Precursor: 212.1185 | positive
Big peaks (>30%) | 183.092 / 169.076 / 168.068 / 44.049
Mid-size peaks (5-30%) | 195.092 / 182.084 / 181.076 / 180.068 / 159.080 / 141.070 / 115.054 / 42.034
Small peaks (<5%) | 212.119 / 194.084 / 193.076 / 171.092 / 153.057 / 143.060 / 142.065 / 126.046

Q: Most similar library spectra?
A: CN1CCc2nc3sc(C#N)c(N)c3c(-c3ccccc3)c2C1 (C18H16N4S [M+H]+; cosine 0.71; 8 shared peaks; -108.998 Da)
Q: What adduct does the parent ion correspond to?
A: [M+H]+
Q: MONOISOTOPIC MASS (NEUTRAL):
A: 211.1109
Q: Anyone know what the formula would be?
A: C13H13N3
Q: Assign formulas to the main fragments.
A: 195.092 C13H11N2+; 183.092 C12H11N2+; 182.084 C12H10N2+; 181.076 C12H9N2+; 180.068 C12H8N2+; 169.076 C11H9N2+; 168.068 C11H8N2+; 44.049 C2H6N+
Q: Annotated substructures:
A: secondary amine, benzene ring, piperidine
Q: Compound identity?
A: Varenicline
Q: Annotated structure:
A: c1cnc2cc3c(cc2n1)C1CNCC3C1
Q: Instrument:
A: Orbitrap ID-X
Q: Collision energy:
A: NCE 60
